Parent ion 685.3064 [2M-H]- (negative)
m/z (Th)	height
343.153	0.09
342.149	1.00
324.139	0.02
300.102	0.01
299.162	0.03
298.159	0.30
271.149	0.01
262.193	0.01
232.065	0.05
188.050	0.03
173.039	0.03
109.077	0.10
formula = C15H25N3O4S
fragments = 342.149 C15H24N3O4S-, 298.159 C14H24N3O2S-, 232.065 C9H14NO4S-, 188.050 C6H10N3O2S-, 109.077 C6H9N2-
smiles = c1c(S(=O)(=O)N2CCCCC2CCCC(=O)O)cnn1C(C)C
instrument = Bruker timsTOF Pro 2
collision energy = 60 eV
ccs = 249.2
